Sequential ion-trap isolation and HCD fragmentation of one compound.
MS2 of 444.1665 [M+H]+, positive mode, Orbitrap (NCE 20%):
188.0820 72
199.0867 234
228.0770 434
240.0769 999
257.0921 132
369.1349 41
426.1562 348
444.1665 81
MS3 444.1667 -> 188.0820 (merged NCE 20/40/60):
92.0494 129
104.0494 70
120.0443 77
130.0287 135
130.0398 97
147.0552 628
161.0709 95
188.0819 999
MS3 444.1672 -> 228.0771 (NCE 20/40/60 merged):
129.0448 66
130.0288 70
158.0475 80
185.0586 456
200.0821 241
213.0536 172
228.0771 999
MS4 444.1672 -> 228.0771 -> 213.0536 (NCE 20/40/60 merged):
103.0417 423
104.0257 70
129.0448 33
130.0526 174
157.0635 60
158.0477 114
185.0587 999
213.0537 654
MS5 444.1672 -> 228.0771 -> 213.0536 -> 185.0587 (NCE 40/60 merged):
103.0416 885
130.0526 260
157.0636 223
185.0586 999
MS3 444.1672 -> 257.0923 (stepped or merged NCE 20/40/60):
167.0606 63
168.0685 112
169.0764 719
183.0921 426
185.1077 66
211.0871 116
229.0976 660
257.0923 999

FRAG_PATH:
C24H22N5O4+ -(C14H12N2O3)-> C10H10N3O+
C24H22N5O4+ -(C12H12N2O2)-> C12H10N3O2+ -(CH3)-> C11H7N3O2+ -(CO)-> C10H7N3O+
C24H22N5O4+ -(C10H9N3O)-> C14H13N2O3+
Based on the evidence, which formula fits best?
C24H21N5O4
Resolved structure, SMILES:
CC1NC2N(C1=O)c1ccccc1C21CC2C(=O)N(C)C(O1)c1nc3ccccc3c(=O)n12
Q: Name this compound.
Cottoquinazoline F
Found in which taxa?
Aspergillus fischeri
